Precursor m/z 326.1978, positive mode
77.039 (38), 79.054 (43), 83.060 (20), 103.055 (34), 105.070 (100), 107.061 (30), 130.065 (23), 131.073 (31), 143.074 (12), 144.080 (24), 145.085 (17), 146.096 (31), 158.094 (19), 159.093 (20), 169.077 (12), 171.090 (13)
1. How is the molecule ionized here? [M+H]+
2. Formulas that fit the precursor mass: C18H23N5O (+0.8 ppm), C12H28ClN5O3 (+7.6 ppm), C11H28N5O4P (+8.1 ppm); 22 CHNOPSFCl formulas within 10 ppm
3. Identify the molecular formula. C18H23N5O
4. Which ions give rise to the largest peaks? 107.061 C6H7N2+; 105.070 C8H9+; 103.055 C8H7+; 83.060 C4H7N2+; 77.039 C6H5+
5. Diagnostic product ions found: 77.039 = phenyl
6. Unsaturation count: 10
7. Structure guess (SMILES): CCc1noc(C(C)Nc2cnn(-c3cc(C)ccc3C)c2C)n1
8. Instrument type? Bruker timsTOF Pro 2
9. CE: 60 eV
10. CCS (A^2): 183.4
